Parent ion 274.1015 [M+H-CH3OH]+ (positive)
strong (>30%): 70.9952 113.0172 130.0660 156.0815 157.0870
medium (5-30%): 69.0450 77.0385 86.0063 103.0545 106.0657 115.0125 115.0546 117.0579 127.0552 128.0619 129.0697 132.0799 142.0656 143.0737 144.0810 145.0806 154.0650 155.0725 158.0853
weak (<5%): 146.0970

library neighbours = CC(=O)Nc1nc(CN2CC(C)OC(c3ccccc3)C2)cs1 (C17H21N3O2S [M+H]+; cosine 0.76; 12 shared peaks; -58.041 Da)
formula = C15H19N3O2S
name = N-[4-({[3-(1-methoxyethyl)phenyl]amino}methyl)-1,3-thiazol-2-yl]acetamide
smiles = O(C)C(C)c1cccc(NCc2csc(NC(C)=O)n2)c1
instrument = Bruker timsTOF Pro 2
collision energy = 60 eV
ccs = 161.6
